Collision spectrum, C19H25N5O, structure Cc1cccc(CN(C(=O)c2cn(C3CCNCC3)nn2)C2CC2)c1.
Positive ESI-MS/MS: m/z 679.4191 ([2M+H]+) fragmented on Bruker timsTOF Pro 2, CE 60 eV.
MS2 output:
(105.0701,100)(C8H9+) (84.0805,33)(C5H10N+) (257.1385,12)(C14H17N4O+) (82.0643,11)(C5H8N+) (145.0993,5)(C11H13+) (79.0546,2)(C6H7+) (77.0377,2)(C6H5+) (106.0794,2)(C8H10+)
CCS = 270.9
